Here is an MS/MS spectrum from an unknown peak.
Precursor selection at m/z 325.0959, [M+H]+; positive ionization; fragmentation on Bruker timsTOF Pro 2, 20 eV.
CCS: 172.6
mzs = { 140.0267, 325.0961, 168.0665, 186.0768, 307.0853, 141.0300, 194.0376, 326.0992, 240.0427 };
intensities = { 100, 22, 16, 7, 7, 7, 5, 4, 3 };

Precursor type [M+H]+; M(neutral) = 325.0959 - 1.0073 = 324.0886 Da.
Of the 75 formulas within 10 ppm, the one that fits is C15H17ClN2O4 (+2.9 ppm, RDBE 8).
With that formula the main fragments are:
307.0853 C15H16ClN2O3+, loss of water (H2O)
194.0376 C10H9ClNO+, loss of C5H9NO3
186.0768 C8H12NO4+, loss of C7H6ClN
168.0665 C8H10NO3+, loss of C7H8ClNO
140.0267 C7H7ClN+, loss of C8H11NO4
Each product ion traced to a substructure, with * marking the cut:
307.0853 *C(=O)C(C)CNC(=O)C1CC(=O)N(c2ccccc2Cl)C1
194.0376 *C1CC(=O)N(c2ccccc2Cl)C1
186.0768 *C(=O)CC(*)C(=O)NCC(C)C(=O)O
140.0267 *CN(*)c1ccccc1Cl
Everything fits CC(CNC(=O)C1CC(=O)N(c2ccccc2Cl)C1)C(=O)O, a C15H17ClN2O4 molecule.
